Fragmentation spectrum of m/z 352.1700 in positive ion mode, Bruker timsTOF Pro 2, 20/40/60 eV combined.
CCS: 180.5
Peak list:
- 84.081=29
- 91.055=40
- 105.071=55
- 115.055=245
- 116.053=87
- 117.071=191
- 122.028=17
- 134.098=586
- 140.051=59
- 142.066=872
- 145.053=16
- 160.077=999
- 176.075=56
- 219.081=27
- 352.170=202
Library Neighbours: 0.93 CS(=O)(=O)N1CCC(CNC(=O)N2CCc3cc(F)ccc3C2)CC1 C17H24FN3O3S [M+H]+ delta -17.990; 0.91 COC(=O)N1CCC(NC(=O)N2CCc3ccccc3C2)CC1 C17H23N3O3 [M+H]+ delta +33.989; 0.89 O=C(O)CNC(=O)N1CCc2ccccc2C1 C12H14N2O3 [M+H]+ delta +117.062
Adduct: [M+H]+
Formula: C17H25N3O3S
Fragments: 160.077 C10H10NO+; 142.066 C10H8N+; 134.098 C9H12N+
Diagnostic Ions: 91.055 = benzyl/tropylium; 84.081 = tetrahydropyridinium (piperidine type)
Groups: sulfonamide; urea; benzene ring; piperidine
Smiles: CCS(=O)(=O)N1CCC(NC(=O)N2CCc3ccccc3C2)CC1
Name: N-[1-(ethanesulfonyl)piperidin-4-yl]-1,2,3,4-tetrahydroisoquinoline-2-carboxamide
